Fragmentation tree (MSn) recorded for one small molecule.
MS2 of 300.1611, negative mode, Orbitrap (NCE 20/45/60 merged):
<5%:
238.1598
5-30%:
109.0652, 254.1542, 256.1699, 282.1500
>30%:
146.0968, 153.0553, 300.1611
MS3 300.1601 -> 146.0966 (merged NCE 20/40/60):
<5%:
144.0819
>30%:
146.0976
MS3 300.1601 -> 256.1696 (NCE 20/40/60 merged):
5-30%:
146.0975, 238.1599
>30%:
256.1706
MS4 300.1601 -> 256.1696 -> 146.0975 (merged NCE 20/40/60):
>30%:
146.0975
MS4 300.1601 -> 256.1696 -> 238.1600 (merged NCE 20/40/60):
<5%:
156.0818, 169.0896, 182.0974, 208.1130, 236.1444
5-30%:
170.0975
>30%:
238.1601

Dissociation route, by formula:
C18H22NO3- -(C8H10O3)-> C10H12N-
C18H22NO3- -(CO2)-> C17H22NO- -(C7H10O)-> C10H12N-
C18H22NO3- -(CO2)-> C17H22NO- -(H2O)-> C17H20N-
Question: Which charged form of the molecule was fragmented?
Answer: [M-H]-
Question: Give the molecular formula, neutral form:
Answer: C18H23NO3
Question: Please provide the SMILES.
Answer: O=C(O)C1CCCCC1C(=O)Nc1cccc2c1CCCC2
